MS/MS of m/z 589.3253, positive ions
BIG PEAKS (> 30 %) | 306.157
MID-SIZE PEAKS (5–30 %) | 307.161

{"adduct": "[2M+Na]+", "formula": "C17H21N3O", "instrument": "Bruker timsTOF Pro 2", "collision_energy": "stepped 20/40/60 eV", "ccs": "251.2"}
